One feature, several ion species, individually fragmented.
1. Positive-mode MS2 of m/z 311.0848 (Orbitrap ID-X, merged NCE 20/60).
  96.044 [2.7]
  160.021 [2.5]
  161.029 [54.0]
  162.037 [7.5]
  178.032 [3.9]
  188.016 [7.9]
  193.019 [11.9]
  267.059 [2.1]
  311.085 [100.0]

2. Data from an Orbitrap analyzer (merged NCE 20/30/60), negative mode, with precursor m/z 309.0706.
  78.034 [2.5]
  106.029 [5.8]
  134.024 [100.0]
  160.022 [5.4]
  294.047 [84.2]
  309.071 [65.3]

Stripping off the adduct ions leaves 310.0775 from 311.0848 as [M+H]+; 310.0779 from 309.0706 as [M-H]-.
{"formula": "C17H14N2O2S", "fragments": "from the [M+H]+ precursor, 188.016 C10H6NOS+; 162.037 C9H8NS+; 161.029 C9H7NS+", "smiles": "COc1ccc(NC(=O)c2ccc(-c3ccsc3)nc2)cc1", "name": "N-(4-METHOXYPHENYL)-6-(THIOPHEN-3-YL)PYRIDINE-3-CARBOXAMIDE"}
